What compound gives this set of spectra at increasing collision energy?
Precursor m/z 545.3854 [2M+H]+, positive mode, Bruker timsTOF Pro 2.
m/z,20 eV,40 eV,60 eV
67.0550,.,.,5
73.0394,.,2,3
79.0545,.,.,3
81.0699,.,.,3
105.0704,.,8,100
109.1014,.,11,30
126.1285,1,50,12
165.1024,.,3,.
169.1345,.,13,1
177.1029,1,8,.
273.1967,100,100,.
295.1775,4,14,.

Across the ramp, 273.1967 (C17H25N2O+) is the base peak at the low end and 105.0704 (C8H9+) at the high end.
FRAGMENTS: 273.1967 C17H25N2O+, 169.1345 C9H17N2O+, 126.1285 C8H16N+, 109.1014 C8H13+, 105.0704 C8H9+
FORMULA: C17H24N2O
SMILES: CC(NC(=O)NCCC1=CCCCC1)c1ccccc1
NAME: 3-[2-(cyclohex-1-en-1-yl)ethyl]-1-(1-phenylethyl)urea
